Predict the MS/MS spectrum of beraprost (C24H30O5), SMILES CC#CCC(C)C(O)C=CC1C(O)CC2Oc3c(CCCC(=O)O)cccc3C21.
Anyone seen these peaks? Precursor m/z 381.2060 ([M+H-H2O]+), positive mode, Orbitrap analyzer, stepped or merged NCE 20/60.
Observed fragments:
# s, above 30% of base peak
93.0696 105.0694 121.1010 363.1957
# m, 5-30%
79.0539 91.0538 123.0804 129.0694 145.1013 163.1118 171.0801 217.0863 251.1064 269.1160 291.1387 309.1490
